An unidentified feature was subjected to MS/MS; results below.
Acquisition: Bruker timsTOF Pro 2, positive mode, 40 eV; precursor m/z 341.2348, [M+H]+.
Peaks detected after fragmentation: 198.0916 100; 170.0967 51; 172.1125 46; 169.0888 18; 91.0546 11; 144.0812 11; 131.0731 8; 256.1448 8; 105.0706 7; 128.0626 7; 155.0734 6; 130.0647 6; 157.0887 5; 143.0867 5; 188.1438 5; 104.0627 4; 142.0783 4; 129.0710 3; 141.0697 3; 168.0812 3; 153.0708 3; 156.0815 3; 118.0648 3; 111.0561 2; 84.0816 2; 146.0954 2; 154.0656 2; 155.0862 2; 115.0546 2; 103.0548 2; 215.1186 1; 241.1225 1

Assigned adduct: [M+H]+. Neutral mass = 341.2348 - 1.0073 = 340.2275 Da.
At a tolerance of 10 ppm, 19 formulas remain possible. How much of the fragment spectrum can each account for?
C20H28N4O +3.6 ppm, 99%
C16H33FO6 +4.1 ppm, 37%
C10H26F2N10O +4.7 ppm, 74%
C12H32N6O3S +5.5 ppm, 42%
C13H25FN10 +8.1 ppm, 79%
Assigning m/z 111.0561 as C5H7N2O+ works for C20H28N4O; the same peak has no subformula in C13H25FN10.
Going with C20H28N4O here - most fragments fit it, +3.6 ppm off, RDBE 9.
Here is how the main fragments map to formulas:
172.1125 C12H14N+, loss of C8H15N3O
170.0967 C12H12N+, loss of C8H17N3O
169.0888 C12H11N+, loss of C8H18N3O
144.0812 C10H10N+, loss of C10H19N3O
91.0546 C7H7+, loss of C13H22N4O; benzyl/tropylium
Hence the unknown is c1(CN2CCCCC2)ccc(CN2CCC(c3nc(C)no3)C2)cc1, corresponding to C20H28N4O.
